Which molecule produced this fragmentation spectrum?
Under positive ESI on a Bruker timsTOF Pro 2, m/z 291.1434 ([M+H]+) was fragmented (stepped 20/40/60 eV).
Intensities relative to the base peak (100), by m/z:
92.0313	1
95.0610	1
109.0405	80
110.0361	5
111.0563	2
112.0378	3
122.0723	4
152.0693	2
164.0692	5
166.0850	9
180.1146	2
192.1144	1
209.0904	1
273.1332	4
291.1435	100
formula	C12H17F3N4O
smiles	Cn1nccc1C(=O)NCC1CCN(CC(F)(F)F)C1
